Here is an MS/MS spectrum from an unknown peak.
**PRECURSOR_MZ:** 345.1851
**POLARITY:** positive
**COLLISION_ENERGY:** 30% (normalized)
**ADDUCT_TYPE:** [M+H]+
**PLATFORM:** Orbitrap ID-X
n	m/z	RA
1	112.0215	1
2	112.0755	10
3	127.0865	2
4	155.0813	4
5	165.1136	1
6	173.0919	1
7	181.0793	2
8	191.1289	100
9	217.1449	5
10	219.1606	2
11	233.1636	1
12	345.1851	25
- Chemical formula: C17H24N6S
- Structure, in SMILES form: Cc1nc(CN2CCN(c3nccc(N4CCCC4)n3)CC2)cs1
